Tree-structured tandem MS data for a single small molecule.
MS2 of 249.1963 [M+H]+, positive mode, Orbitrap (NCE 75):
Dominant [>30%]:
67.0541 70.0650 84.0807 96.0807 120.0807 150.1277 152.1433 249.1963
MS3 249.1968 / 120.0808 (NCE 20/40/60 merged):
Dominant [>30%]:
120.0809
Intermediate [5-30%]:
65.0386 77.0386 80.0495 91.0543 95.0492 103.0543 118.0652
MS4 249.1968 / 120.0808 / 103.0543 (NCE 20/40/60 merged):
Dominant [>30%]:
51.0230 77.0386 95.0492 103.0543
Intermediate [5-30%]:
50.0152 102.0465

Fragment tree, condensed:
C15H25N2O+, minus C7H15NO gives C8H10N+, minus H3N gives C8H7+
formula: C15H24N2O
class: Alkaloids and derivatives > Lupin alkaloids > Matrine alkaloids
np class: Alkaloids / Lysine alkaloids
smiles: O=C1CCCC2C3CCCN4CCCC(CN12)C34
name: Sophoridine
main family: Fabaceae
